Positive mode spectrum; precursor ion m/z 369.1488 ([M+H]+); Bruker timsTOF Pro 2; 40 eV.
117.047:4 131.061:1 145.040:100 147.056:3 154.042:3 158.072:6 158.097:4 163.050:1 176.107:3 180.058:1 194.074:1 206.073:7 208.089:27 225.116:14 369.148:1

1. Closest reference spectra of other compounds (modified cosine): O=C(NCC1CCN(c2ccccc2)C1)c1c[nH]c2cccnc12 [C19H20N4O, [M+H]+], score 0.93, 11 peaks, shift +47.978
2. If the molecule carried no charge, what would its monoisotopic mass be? 368.1404
3. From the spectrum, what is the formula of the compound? C20H21ClN4O
4. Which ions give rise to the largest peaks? 225.116 C12H18ClN2+; 208.089 C12H15ClN+; 206.073 C12H13ClN+; 158.097 C11H12N+; 158.072 C9H8N3+; 154.042 C8H9ClN+; 145.040 C8H5N2O+
5. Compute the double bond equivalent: 12
6. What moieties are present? amide, aniline nitrogen, benzene ring, pyridine, pyrrolidine, aryl chloride
7. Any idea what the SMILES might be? Cc1ccc(Cl)cc1N1CCC(CNC(=O)c2c[nH]c3cccnc23)C1
8. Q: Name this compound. N-{[1-(5-chloro-2-methylphenyl)pyrrolidin-3-yl]methyl}-1H-pyrrolo[3,2-b]pyridine-3-carboxamide
